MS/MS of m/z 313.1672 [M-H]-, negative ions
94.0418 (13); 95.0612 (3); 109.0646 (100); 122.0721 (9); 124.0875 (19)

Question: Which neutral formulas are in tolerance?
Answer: C8H24FN8O2P (+0.3 ppm), C17H22N4O2 (+0.6 ppm), C14H23FN4O3 (-3.0 ppm); 29 CHNOPSFCl formulas within 10 ppm
Question: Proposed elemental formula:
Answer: C17H22N4O2
Question: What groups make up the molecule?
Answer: urea, benzene ring, pyrazole
Question: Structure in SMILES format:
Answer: CCc1cc(NC(=O)NC2CCOC2c2ccccc2)n(C)n1
Question: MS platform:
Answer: Bruker timsTOF Pro 2
Question: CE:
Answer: 60 eV
Question: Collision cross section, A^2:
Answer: 184.3
